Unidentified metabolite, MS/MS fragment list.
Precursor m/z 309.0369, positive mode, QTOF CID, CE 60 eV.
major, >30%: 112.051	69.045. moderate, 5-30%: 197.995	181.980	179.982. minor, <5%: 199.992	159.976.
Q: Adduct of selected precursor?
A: [M+H]+
Q: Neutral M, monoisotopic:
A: 308.0288
Q: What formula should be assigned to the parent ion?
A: C10H9ClF3N4O2+
Q: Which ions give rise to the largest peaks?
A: 197.995 C6H4ClF3NO+, 179.982 C6H2ClF3N+, 159.976 C6HClF2N+, 112.051 C4H6N3O+
Q: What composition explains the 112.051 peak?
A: C4H6N3O+
Q: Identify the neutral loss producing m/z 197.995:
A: C4H5N3O
Q: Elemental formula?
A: C10H8ClF3N4O2
Q: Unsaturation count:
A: 7
Q: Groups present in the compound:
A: pyridine, trifluoromethyl, aryl chloride
Q: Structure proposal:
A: Cn1nc(Cn2cc(C(F)(F)F)cc(Cl)c2=O)[nH]c1=O
